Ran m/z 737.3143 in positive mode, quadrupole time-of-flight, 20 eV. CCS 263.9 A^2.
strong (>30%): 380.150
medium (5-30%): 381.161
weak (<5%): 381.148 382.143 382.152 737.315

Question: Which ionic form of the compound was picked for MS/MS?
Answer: [2M+Na]+
Question: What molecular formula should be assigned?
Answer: C17H27NO5S
Question: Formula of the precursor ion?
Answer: C34H54N2NaO10S2+
Question: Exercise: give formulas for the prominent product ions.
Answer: 380.150 C17H27NNaO5S+
